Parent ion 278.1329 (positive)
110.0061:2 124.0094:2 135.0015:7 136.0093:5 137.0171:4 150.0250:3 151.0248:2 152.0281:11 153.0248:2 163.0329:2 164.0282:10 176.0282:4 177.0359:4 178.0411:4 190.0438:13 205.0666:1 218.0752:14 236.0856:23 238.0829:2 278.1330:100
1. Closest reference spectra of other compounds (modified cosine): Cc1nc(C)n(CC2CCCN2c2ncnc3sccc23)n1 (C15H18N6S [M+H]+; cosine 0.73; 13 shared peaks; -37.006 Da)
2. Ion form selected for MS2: [M+H]+
3. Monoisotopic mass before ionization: 277.1249
4. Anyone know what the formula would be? C14H19N3OS
5. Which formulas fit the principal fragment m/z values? 236.0856 C11H14N3OS+; 218.0752 C11H12N3S+; 190.0438 C9H8N3S+; 164.0282 C7H6N3S+; 152.0281 C6H6N3S+
6. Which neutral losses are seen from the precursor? C3H6 (propene) to 236.0856
7. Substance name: 3-(propan-2-yloxy)-1-{thieno[2,3-d]pyrimidin-4-yl}piperidine
8. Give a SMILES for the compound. CC(C)OC1CCCN(c2ncnc3sccc23)C1
9. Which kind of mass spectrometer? Bruker timsTOF Pro 2
10. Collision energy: stepped 20/40/60 eV
11. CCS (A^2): 160.3
